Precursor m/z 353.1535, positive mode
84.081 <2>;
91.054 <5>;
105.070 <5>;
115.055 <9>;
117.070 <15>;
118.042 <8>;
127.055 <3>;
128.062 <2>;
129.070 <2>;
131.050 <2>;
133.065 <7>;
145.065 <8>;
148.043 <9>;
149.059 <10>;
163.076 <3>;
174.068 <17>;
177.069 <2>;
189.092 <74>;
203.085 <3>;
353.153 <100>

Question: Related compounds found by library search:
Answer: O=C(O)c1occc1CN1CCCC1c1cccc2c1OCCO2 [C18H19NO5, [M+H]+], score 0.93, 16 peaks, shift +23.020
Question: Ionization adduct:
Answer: [M+H]+
Question: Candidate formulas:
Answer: C17H21F5O2 (+0.1 ppm), C17H30ClFS2 (+0.2 ppm), C17H24N2O4S (+1.5 ppm), C15H26F2N2OS2 (+2.2 ppm); 69 CHNOPSFCl formulas within 10 ppm
Question: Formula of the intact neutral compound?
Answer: C17H24N2O4S
Question: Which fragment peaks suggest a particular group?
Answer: 91.054 = benzyl/tropylium
Question: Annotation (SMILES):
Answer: O=S1(=O)CCCN1CCN1CCCC1c1cccc2c1OCCO2
Question: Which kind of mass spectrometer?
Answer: Bruker timsTOF Pro 2
Question: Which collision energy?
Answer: 20/40/60 eV combined
Question: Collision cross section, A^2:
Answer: 172.7
